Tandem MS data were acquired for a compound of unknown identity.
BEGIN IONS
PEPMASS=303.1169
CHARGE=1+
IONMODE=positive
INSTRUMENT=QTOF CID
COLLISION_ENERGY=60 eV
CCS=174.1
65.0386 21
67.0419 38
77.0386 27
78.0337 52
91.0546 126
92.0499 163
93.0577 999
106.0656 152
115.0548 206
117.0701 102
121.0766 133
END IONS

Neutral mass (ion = [M+H]+): 303.1169 - 1.0073 = 302.1096 Da.
Taking C16H18N2O2S from the 48 candidates at 10 ppm (+2.4 ppm error, RDBE 9).
Working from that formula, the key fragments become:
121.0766 C7H9N2+, loss of C9H10O2S
117.0701 C9H9+, loss of C7H10N2O2S
115.0548 C9H7+, loss of C7H12N2O2S
106.0656 C7H8N+, loss of C9H11NO2S
93.0577 C6H7N+, loss of C10H12NO2S
92.0499 C6H6N+, loss of C10H13NO2S
91.0546 C7H7+, loss of C9H12N2O2S; benzyl/tropylium
These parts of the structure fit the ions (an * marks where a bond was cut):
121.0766 *NCCc1cccnc1
117.0701 *c1ccc2c(c1)CCC2
115.0548 *c1ccc2c(c1)CCC2
106.0656 *CCc1cccnc1
These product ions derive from O=S(=O)(NCCc1cccnc1)c1ccc2c(c1)CCC2, molecular formula C16H18N2O2S.
